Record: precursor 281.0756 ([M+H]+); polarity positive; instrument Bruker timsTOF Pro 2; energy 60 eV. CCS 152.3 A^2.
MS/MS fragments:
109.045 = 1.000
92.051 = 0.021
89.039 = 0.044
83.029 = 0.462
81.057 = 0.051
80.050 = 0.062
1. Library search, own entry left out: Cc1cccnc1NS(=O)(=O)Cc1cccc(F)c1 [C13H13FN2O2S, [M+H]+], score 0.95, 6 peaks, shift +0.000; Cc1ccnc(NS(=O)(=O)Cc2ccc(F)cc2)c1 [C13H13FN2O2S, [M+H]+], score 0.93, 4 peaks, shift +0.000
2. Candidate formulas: C13H13FN2O2S (+0.5 ppm), C11H15F2O4P (+2.6 ppm), C12H12N2O6 (-4.3 ppm), C8H13F5N2OS (+5.2 ppm), C13H16N2OS2 (-7.4 ppm); 41 CHNOPSFCl formulas within 10 ppm
3. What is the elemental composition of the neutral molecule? C13H13FN2O2S
4. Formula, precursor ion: C13H14FN2O2S+
5. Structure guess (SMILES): Cc1cccc(NS(=O)(=O)Cc2cccc(F)c2)n1
